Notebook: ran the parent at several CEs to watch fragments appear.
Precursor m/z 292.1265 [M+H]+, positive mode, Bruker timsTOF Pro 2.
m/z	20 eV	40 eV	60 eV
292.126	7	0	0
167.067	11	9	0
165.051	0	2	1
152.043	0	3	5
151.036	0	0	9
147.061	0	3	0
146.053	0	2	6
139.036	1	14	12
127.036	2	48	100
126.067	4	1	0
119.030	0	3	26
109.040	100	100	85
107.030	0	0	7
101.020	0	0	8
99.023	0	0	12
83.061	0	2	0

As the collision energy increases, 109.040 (C5H5N2O+) gives way to 127.036 (C7H5F2+) as the dominant ion.
Question: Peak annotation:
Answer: 167.067 C10H9F2+; 139.036 C8H5F2+; 127.036 C7H5F2+; 109.040 C5H5N2O+
Question: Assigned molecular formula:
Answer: C15H15F2N3O
Question: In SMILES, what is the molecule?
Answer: Cn1cc(C(=O)NCC2(c3ccc(F)cc3F)CC2)cn1
